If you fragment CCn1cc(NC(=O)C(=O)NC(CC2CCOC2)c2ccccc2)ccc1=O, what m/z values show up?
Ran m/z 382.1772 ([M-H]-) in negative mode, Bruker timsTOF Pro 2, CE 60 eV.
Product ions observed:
5-30% at m/z 137.072 [C7H9N2O-], 135.020 [C6H3N2O2-].
>30% at m/z 108.033 [C5H4N2O-].
Ion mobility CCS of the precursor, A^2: 207.0
